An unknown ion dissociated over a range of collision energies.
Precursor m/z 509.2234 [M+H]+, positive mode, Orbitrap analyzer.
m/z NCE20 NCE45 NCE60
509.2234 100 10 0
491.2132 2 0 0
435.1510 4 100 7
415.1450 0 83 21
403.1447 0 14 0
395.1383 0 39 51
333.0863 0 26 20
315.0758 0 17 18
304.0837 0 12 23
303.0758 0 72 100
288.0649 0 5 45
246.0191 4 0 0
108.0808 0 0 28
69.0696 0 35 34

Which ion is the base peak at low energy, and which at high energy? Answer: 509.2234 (C24H32ClF2N6O2+) and 303.0758 (C13H12ClN6O+), respectively.
Write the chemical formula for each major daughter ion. 435.1510 C20H22ClF2N6O+; 403.1447 C19H21ClFN6O+; 395.1383 C20H20ClN6O+; 315.0758 C14H12ClN6O+; 303.0758 C13H12ClN6O+; 288.0649 C13H11ClN5O+; 108.0808 C7H10N+; 69.0696 C5H9+. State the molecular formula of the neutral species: C24H31ClF2N6O2. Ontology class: Organoheterocyclic compounds / Benzimidazoles. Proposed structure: CC1CN(c2ncc(Cl)c(Nc3ccc4c(c3)n(CCC(C)(C)O)c(=O)n4C)n2)CC(C)C1(F)F.
